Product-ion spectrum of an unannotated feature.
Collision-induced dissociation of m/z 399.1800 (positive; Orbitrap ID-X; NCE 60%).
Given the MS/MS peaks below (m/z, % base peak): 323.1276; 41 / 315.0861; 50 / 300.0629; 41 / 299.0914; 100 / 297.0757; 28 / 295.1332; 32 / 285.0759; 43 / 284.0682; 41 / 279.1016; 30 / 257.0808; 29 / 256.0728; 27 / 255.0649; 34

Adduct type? [M+H-H2O]+
Mass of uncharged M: 416.1835
Formula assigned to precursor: C23H27O6+
Which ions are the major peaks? 315.0861 C17H15O6+, 300.0629 C16H12O6+, 299.0914 C17H15O5+, 285.0759 C16H13O5+, 284.0682 C16H12O5+
What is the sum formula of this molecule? C23H28O7
Can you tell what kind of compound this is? Phenylpropanoids and polyketides > Tannins
Substructure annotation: alcohol; methoxy; benzene ring
Assigned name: Gomisin O
What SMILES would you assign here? COc1cc2c(c(OC)c1OC)-c1c(cc3c(c1OC)OCO3)CC(C)C(C)C2O
